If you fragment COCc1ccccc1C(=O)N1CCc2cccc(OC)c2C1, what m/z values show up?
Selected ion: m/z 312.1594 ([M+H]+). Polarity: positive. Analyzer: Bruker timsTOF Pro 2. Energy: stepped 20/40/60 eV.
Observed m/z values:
m/z Relative
90.0470 3
91.0551 37
104.0622 2
115.0555 4
117.0670 4
118.0525 5
119.0503 28
131.0516 3
132.0565 5
135.0813 2
146.0614 22
147.0779 10
280.1348 100
312.1604 6
Collision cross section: 171.3
